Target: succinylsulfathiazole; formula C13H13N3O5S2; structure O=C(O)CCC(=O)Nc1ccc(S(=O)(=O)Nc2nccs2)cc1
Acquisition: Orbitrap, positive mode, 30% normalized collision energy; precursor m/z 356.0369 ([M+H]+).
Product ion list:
strong (>30%): 108.0442 156.0111 192.0653 256.0265
medium (5-30%): 100.0088 101.0166 101.0233 162.9629 164.0704 202.0609 238.0165 338.0257
weak (<5%): 110.0599 174.0550 220.0715 356.0361
